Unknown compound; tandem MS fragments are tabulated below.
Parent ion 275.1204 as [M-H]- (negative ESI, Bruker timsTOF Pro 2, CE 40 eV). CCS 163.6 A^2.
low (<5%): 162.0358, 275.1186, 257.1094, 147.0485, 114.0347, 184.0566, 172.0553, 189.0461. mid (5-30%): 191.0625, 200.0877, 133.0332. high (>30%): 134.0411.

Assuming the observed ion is [M-H]-, M is 275.1204 + 1.0073 = 276.1277 Da.
Accurate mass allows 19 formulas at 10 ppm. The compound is C15H17FN2O2 (+1.0 ppm, 8 rings plus double bonds).
Diagnostic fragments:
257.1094 C15H14FN2O-, loss of water (H2O)
191.0625 C10H8FN2O-, loss of C5H8O
162.0358 C9H5FNO-, loss of C6H11NO
134.0411 C8H5FN-, loss of C7H11NO2
133.0332 C8H4FN-, loss of C7H12NO2
114.0347 C8H4N-, loss of C7H12FNO2
Fragment-to-structure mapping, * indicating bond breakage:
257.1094 *C1CCCC1N(C)C(=O)c1cc2c(F)cccc2[nH]1
191.0625 *N(C)C(=O)c1cc2c(F)cccc2[nH]1
162.0358 *C(=O)c1cc2c(F)cccc2[nH]1
134.0411 *c1cc2c(F)cccc2[nH]1
This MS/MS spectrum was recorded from O=C(c1cc2c(F)cccc2[nH]1)N(C)C1CCCC1O, which has the formula C15H17FN2O2.
